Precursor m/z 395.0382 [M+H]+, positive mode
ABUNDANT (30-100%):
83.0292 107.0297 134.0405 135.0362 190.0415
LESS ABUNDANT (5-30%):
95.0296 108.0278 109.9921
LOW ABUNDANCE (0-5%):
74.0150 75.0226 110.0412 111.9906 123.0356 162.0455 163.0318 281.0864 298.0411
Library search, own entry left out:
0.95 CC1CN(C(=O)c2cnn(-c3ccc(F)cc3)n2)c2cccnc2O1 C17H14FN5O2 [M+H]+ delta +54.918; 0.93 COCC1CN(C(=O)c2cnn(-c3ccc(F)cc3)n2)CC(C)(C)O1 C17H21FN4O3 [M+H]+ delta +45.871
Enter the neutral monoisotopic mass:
394.0303
Candidate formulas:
C16H12ClFN4O3S (+1.7 ppm), C13H19Cl2F3N2S2 (-2.4 ppm), C15H9F3N6S2 (+6.9 ppm); 245 CHNOPSFCl formulas within 10 ppm
Empirical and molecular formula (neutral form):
C16H12ClFN4O3S
Report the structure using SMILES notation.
CS(=O)(=O)c1ccc(Cl)c(NC(=O)c2cnn(-c3ccc(F)cc3)n2)c1
MS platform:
Bruker timsTOF Pro 2
Which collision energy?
60 eV
Collision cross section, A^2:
201.1
